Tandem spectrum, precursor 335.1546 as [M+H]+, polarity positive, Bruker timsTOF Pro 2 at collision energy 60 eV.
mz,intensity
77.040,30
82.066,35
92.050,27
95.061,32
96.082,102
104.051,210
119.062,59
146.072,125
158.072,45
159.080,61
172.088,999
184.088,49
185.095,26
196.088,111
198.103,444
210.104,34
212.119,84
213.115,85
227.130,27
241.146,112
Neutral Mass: 334.1463
Formula: C16H22N4O2S
Rdbe: 8
Smiles: N1(CCS(C)(=O)=O)CCCC(c2n[nH]c(-c3ccccc3)n2)C1
